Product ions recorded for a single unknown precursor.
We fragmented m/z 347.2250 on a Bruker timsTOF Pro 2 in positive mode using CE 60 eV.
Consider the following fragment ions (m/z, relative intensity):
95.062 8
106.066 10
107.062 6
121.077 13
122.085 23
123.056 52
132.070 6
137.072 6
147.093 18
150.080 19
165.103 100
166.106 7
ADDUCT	[M+H]+
FORMULA	C19H27FN4O
SMILES	n1(C)cc(C(=O)NCC(c2ccc(F)cc2)N(C)C)c(C(C)(C)C)n1
